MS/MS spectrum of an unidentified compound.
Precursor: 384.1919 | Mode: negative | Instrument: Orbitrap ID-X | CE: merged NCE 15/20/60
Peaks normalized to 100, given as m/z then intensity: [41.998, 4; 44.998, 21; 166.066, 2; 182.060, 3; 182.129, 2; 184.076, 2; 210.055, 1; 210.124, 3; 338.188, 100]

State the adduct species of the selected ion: [M+HCOO]-
Elemental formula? C20H25N3O2
What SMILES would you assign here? CN1CCC(CNC(=O)CNC(=O)c2ccc3ccccc3c2)CC1
